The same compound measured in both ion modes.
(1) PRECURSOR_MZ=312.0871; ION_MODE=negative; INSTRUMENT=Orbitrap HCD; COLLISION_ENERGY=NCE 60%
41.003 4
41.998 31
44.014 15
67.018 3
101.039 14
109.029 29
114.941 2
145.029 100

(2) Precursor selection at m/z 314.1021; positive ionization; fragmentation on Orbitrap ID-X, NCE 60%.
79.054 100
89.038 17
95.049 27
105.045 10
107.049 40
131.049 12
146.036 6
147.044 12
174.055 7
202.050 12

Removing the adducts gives 313.0944 from 312.0871 as [M-H]-, 313.0948 from 314.1021 as [M+H]+.
- What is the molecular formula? C17H15NO5
- Fragment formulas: from the [M-H]- precursor, 145.029 C9H5O2-, 109.029 C6H5O2-, 101.039 C8H5-, 44.014 CH2NO-, 41.998 CNO-
- Structure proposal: O=C(NCCC(O)c1ccco1)c1cc(=O)c2ccccc2o1
